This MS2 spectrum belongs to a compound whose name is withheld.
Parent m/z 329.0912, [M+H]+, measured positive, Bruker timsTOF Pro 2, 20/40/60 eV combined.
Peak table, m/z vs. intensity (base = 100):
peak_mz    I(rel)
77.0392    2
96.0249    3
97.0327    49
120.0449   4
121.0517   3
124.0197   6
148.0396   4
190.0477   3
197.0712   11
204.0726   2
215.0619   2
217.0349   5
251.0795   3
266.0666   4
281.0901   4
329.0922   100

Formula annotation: C15H12F4N2O2. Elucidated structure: COc1ccccc1N(CC(F)(F)F)C(=O)c1ccncc1F.
